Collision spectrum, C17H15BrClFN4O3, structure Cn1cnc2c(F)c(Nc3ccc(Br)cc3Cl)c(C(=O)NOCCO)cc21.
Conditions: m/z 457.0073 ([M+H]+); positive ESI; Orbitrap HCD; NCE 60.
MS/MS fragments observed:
{"ms2": [[125.003, 22.1], [150.046, 43.4], [163.055, 6.9], [165.070, 100.0], [176.910, 20.9], [180.057, 9.1], [191.050, 13.5], [203.922, 37.0], [301.043, 66.7], [344.982, 9.7], [361.012, 15.9]]}
